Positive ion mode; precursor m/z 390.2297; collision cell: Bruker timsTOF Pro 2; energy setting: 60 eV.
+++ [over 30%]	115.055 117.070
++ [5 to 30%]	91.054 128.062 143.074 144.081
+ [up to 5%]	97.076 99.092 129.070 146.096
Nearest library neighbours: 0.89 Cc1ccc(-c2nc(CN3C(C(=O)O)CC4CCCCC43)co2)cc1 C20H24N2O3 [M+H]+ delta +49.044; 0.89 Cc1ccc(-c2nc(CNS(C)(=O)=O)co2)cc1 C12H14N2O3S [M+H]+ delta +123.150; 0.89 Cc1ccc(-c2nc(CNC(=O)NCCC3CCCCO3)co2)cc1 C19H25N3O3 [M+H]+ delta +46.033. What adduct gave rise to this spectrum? [M+H]+. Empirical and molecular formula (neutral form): C23H27N5O. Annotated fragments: 144.081 C10H10N+; 143.074 C10H9N+; 117.070 C9H9+; 115.055 C9H7+; 91.054 C7H7+. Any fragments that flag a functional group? 91.054 = benzyl/tropylium. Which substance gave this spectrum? 2-({4-[(1,2,3,4-tetrahydroisoquinolin-5-yl)methyl]piperazin-1-yl}methyl)-3,4-dihydroquinazolin-4-one. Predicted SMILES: c1(CN2CCN(Cc3nc4ccccc4c(=O)[nH]3)CC2)cccc2c1CCNC2.
